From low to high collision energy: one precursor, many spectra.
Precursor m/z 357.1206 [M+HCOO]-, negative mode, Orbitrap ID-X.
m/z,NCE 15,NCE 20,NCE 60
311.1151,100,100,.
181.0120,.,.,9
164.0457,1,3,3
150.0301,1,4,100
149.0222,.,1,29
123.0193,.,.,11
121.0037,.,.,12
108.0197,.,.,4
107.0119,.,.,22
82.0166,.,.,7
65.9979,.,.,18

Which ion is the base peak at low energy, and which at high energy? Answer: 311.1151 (C16H15N4O3-) and 150.0301 (C6H4N3O2-), respectively.
1. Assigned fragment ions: 311.1151 C16H15N4O3-, 150.0301 C6H4N3O2-, 149.0222 C6H3N3O2-, 121.0037 C5HN2O2-, 107.0119 C4HN3O-
2. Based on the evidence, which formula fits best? C16H16N4O3
3. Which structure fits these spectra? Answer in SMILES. C(=O)(Cn1cnc2onc(C)c2c1=O)Nc1ccc(CC)cc1
4. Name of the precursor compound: N-(4-ETHYLPHENYL)-2-{3-METHYL-4-OXO-4H,5H-[1,2]OXAZOLO[5,4-D]PYRIMIDIN-5-YL}ACETAMIDE
